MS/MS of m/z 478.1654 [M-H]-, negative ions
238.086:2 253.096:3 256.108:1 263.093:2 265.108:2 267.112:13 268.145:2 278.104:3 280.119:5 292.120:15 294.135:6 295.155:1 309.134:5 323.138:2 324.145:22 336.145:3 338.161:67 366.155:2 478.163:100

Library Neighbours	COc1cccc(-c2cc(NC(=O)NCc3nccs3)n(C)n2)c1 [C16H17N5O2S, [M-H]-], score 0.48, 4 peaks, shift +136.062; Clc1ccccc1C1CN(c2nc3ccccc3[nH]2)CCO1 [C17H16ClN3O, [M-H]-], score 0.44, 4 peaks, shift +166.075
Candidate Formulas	C25H26ClN5O3 (+0.5 ppm), C17H32F2NO10P (-1.1 ppm), C27H26FNO6 (-3.6 ppm); 127 CHNOPSFCl formulas within 5 ppm
Formula	C25H26ClN5O3
Precursor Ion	C25H25ClN5O3-
Fragments	338.161 C18H20N5O2-; 324.145 C17H18N5O2-; 309.134 C17H17N4O2-; 292.120 C16H14N5O-; 280.119 C15H14N5O-
Smiles	Cc1cc(N2CCOCC2)cc2[nH]c(-c3c(NCC(O)c4cccc(Cl)c4)cc[nH]c3=O)nc12
Instrument	Orbitrap ID-X
Collision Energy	NCE 20/45/60 merged
